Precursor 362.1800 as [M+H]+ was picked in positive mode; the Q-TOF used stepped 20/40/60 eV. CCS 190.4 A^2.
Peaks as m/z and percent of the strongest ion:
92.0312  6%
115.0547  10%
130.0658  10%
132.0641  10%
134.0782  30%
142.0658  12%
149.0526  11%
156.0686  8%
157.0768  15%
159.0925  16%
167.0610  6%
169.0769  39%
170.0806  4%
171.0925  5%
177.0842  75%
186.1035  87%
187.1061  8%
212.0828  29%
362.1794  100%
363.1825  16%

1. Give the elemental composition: C18H21F2N5O
2. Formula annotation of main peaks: 212.0828 C12H10N3O+; 186.1035 C8H13FN3O+; 177.0842 C7H11F2N2O+; 169.0769 C8H10FN2O+; 159.0925 C7H12FN2O+; 157.0768 C7H10FN2O+; 142.0658 C7H9FNO+; 134.0782 C6H10F2N+
3. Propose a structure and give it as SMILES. O=C(NC1CCN(CC(F)F)C1)N1Cc2cnn(-c3ccccc3)c2C1
